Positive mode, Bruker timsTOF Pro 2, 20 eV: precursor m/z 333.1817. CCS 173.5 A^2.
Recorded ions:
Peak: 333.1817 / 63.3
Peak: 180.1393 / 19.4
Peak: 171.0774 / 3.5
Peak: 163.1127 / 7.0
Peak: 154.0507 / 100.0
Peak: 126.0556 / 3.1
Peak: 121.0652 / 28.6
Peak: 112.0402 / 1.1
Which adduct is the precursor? [M+H]+
Which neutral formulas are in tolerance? C18H30ClFS (+1.0 ppm), C18H24N2O4 (+2.5 ppm), C14H28F3O3P (+4.8 ppm); 36 CHNOPSFCl formulas within 10 ppm
Elemental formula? C18H24N2O4
Determine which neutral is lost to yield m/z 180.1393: C7H7NO3
Identify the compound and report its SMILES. COc1ccc(CCC(C)NC(=O)CCN2C(=O)CCC2=O)cc1
